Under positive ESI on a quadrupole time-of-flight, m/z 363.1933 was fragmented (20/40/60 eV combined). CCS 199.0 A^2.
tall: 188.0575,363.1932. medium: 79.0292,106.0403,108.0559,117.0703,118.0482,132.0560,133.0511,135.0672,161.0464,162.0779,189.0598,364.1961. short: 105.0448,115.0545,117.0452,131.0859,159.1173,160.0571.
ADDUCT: [M+H]+
FORMULA: C20H22N6O
SMILES: c1ccnc(-n2cc(NC(=O)NCC3CCc4ccccc4CC3)cn2)n1
